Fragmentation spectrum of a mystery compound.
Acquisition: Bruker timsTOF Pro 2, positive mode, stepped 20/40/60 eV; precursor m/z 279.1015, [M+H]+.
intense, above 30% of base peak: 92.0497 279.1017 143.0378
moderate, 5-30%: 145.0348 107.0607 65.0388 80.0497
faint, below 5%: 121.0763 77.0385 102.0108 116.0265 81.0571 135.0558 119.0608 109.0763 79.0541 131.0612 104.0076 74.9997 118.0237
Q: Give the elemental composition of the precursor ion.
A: C13H16ClN4O+
Q: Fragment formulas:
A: 143.0378 C6H8ClN2+, 107.0607 C6H7N2+, 92.0497 C6H6N+
Q: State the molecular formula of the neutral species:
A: C13H15ClN4O
Q: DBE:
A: 8
Q: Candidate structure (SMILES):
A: Cc1nn(CC(=O)NCc2cccnc2)c(C)c1Cl
